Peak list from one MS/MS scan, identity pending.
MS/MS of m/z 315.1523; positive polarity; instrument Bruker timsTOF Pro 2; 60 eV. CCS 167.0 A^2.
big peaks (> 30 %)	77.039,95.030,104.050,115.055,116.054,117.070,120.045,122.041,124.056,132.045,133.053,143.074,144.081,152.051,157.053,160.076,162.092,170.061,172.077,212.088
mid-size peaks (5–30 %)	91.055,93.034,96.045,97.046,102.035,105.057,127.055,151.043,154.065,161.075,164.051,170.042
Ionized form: [M+H]+
Which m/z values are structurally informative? 77.039 = phenyl
Based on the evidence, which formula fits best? C15H20F2N2O3
How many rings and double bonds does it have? 6
Translate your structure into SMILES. COCCC(=O)NC1CCN(c2ccccc2OC(F)F)C1
